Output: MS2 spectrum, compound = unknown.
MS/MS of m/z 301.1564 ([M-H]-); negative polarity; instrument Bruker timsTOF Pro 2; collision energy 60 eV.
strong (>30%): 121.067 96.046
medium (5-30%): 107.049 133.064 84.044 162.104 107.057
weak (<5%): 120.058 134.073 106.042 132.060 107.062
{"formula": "C17H22N2O3", "smiles": "c12cccc(C)c1OCC(NC(=O)CC1CCCC(=O)N1)C2"}
